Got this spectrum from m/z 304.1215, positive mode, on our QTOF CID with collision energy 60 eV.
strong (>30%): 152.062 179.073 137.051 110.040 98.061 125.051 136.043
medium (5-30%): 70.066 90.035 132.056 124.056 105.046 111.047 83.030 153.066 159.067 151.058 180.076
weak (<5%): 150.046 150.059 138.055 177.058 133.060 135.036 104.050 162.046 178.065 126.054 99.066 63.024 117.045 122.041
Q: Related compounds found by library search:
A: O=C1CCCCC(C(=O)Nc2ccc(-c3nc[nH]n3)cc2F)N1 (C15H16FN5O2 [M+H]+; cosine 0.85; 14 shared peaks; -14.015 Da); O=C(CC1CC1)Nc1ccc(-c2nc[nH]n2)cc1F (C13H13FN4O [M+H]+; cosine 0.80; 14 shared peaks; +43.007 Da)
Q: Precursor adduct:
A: [M+H]+
Q: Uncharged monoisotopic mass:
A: 303.1132
Q: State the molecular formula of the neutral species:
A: C14H14FN5O2
Q: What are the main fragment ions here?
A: 179.073 C8H8FN4+, 137.051 C7H6FN2+, 136.043 C7H5FN2+, 110.040 C6H5FN+, 98.061 C5H8NO+
Q: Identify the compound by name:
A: N-[2-fluoro-4-(1H-1,2,4-triazol-3-yl)phenyl]-6-oxopiperidine-2-carboxamide
Q: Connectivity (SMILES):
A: O=C1CCCC(C(=O)Nc2ccc(-c3nc[nH]n3)cc2F)N1
